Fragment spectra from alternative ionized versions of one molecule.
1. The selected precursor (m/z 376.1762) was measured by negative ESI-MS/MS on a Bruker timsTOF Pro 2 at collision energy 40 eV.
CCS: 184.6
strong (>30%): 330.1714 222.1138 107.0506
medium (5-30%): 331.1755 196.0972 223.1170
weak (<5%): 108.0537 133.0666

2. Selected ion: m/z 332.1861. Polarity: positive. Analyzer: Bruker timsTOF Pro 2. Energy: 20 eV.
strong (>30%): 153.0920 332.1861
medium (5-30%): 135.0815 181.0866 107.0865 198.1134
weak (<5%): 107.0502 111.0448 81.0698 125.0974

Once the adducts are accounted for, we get 331.1780 from 376.1762 as [M+HCOO]-, 331.1788 from 332.1861 as [M+H]+.
1. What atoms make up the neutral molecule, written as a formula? C19H25NO4
2. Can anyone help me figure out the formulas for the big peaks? from the [M+HCOO]- precursor, 330.1714 C19H24NO4-, 222.1138 C12H16NO3-, 196.0972 C10H14NO3-, 107.0506 C7H7O-
3. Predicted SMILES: CC(Cc1cccc(O)c1)NC(=O)C12CCC(C(=O)O)(CC1)CC2
